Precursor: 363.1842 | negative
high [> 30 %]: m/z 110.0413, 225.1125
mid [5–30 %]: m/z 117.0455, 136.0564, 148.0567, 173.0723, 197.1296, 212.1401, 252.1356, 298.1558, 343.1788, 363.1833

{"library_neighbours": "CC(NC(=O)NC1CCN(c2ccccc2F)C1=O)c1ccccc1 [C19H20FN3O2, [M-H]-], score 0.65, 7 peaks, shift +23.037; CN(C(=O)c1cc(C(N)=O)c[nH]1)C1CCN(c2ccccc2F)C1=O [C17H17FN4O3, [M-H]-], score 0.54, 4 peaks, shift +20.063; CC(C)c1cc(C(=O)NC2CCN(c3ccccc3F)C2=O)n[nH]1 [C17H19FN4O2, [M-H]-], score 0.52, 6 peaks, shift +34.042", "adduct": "[M-H]-", "neutral_mass": "364.1911", "candidate_formulas": "C19H29N2O3P (-0.3 ppm), C11H25FN10OS (-0.8 ppm), C18H25FN4O3 (+1.1 ppm), C16H33N2O3PS (-9.5 ppm), C14H29FN6S2 (+9.8 ppm); 47 CHNOPSFCl formulas within 10 ppm", "formula": "C18H25FN4O3", "neutral_losses": "FH (hydrogen fluoride) to 343.1788", "smiles": "O=C(NCCN1CCCOCC1)NC1CCN(c2ccccc2F)C1=O", "instrument": "Bruker timsTOF Pro 2", "collision_energy": "40 eV", "ccs": "186.4"}
